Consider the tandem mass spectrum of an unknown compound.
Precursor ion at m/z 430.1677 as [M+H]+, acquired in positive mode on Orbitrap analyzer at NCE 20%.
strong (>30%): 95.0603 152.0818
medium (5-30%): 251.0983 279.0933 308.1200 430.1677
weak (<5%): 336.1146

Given [M+H]+, one obtains M = 430.1677 - 1.0073 = 429.1604 Da.
Accurate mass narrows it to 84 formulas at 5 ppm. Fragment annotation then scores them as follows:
C25H24N3O2P -0.4 ppm, 100%
C24H20FN5O2 +0.7 ppm, 100%
C15H23N7O8 -0.9 ppm, 100%
C21H21F2N5O3 -1.9 ppm, 100%
In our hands C24H20FN5O2 and C15H23N7O8 covered the product ions equally; we went with C24H20FN5O2 (+0.7 ppm, RDBE 17).
Assign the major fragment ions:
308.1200 C18H15FN3O+, loss of C6H6N2O
279.0933 C17H12FN2O+, loss of C7H9N3O
251.0983 C16H12FN2+, loss of C8H9N3O2
152.0818 C7H10N3O+, loss of C17H11FN2O
95.0603 C5H7N2+, loss of C19H14FN3O2
Proposed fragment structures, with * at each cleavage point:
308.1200 *CNC(=O)Cc1cn(-c2ccccc2)nc1-c1ccc(F)cc1
279.0933 *C(=O)Cc1cn(-c2ccccc2)nc1-c1ccc(F)cc1
251.0983 *Cc1cn(-c2ccccc2)nc1-c1ccc(F)cc1
152.0818 *NCC(=O)Nc1cccnc1
Structure: O=C(Cc1cn(-c2ccccc2)nc1-c1ccc(F)cc1)NCC(=O)Nc1cccnc1 (C24H20FN5O2).
